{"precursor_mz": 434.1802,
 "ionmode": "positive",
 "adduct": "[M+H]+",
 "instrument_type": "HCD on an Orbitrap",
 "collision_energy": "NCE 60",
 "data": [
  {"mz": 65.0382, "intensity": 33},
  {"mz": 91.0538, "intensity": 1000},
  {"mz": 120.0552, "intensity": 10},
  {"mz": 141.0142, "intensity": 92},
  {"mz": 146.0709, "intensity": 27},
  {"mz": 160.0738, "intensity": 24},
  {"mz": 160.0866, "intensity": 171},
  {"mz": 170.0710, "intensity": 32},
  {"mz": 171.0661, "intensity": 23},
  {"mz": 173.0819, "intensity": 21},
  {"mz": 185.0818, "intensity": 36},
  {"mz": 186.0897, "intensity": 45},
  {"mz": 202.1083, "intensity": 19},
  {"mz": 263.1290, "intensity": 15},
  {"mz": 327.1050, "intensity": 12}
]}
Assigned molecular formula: C24H21F2N5O. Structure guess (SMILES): O=C(c1cc(F)ccc1F)N1CCC2(C1)Nc1cccnc1N=C2NCc1ccccc1.
